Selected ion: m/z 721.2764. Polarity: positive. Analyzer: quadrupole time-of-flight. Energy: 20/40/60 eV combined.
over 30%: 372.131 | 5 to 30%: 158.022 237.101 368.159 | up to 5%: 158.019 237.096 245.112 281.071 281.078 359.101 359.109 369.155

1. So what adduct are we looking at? [2M+Na]+
2. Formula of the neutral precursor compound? C20H19N3O3
3. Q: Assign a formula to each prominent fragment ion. 372.131 C20H19N3NaO3+; 158.022 C7H5NNaO2+
4. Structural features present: amide, benzene ring, pyridine
5. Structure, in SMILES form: Cc1ccc(C(=O)NCc2cccnc2OCc2ccccc2)c(=O)[nH]1
6. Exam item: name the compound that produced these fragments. N-{[2-(benzyloxy)pyridin-3-yl]methyl}-6-methyl-2-oxo-1,2-dihydropyridine-3-carboxamide
